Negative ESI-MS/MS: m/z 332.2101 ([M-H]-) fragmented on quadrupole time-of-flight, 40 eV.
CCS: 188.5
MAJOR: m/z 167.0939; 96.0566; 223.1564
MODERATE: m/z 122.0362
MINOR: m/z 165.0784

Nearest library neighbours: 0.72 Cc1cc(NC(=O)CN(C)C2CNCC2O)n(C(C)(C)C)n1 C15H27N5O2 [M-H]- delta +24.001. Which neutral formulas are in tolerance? C14H28FN5O3 (-0.7 ppm), C17H27N5O2 (+2.7 ppm), C17H35NOS2 (+4.1 ppm); 12 CHNOPSFCl formulas within 10 ppm. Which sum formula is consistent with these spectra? C17H27N5O2. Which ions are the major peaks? 223.1564 C11H19N4O-, 167.0939 C7H11N4O-, 96.0566 C4H6N3-. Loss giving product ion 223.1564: C6H7NO. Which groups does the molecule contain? amide, tertiary amine, pyrazole. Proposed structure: Cc1cc(NC(=O)CN(C)Cc2c(C)noc2C)n(C(C)(C)C)n1.
